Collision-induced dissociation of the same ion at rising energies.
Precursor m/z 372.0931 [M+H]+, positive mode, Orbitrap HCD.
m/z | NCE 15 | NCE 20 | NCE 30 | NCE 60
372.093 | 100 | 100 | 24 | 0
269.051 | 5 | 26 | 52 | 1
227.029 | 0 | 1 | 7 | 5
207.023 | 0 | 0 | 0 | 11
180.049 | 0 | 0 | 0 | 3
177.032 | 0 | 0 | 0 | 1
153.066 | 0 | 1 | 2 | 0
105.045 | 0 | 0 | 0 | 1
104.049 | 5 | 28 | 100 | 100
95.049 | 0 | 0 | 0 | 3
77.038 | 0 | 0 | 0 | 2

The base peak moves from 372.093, C17H12F6N3+, at the lowest energy to 104.049, C7H6N+, at the highest.
fragments	269.051 C10H7F6N2+; 104.049 C7H6N+
formula	C17H11F6N3
class	1,3,5-triazines
smiles	C(F)(F)(F)C1(C(F)(F)F)N=C(c2ccccc2)NC(c2ccccc2)=N1
